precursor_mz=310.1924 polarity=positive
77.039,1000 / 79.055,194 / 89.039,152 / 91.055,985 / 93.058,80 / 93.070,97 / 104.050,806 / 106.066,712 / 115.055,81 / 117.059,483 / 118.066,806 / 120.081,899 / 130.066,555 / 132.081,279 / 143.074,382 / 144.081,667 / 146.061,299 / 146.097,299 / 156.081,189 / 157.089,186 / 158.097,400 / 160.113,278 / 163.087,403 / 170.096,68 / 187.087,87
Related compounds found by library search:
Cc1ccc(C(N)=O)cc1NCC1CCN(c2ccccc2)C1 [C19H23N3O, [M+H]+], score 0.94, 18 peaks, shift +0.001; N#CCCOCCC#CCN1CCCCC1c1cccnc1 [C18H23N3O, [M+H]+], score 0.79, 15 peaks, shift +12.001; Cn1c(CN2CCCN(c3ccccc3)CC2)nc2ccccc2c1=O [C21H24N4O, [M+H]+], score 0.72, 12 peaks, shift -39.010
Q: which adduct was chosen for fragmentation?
[M+H]+
Possible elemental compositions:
C9H24FN9S (-2.6 ppm), C19H23N3O (+3.3 ppm), C16H27N3OS (-7.6 ppm); 14 CHNOPSFCl formulas within 10 ppm
Formula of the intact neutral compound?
C19H23N3O
Fragmentation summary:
144.081 C10H10N+, 130.066 C9H8N+, 120.081 C8H10N+, 118.066 C8H8N+, 106.066 C7H8N+, 104.050 C7H6N+, 91.055 C7H7+, 77.039 C6H5+
Output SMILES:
Cc1ccc(NCC2CCN(c3ccccc3)C2)cc1C(N)=O
Instrument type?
Bruker timsTOF Pro 2
Energy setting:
60 eV
CCS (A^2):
171.5
